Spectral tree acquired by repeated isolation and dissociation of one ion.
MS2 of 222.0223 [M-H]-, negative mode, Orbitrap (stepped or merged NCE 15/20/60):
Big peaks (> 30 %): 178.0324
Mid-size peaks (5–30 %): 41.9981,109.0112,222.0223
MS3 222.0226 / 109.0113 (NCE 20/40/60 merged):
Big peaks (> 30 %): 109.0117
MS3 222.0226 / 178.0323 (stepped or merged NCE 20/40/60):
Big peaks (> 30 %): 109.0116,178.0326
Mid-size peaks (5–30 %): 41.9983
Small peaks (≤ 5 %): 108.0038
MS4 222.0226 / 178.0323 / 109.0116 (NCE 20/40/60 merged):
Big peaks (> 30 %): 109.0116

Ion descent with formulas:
C10H8NO3S-, minus CO2 gives C9H8NOS-
Question: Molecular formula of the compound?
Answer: C10H9NO3S
Question: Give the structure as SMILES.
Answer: CC(C(=O)O)n1sc2ccccc2c1=O
